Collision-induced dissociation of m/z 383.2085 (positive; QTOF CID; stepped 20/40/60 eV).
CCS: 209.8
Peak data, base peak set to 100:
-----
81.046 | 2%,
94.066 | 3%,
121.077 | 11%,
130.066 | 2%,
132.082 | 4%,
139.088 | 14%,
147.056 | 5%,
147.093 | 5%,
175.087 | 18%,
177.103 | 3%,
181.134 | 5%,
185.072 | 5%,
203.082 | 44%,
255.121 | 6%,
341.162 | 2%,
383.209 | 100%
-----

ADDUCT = [M+H]+
FORMULA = C21H26N4O3
SMILES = c1cc(NC(=O)C2CCOC2c2cnn(C(C)C)c2)cc2c1NC(=O)CCC2
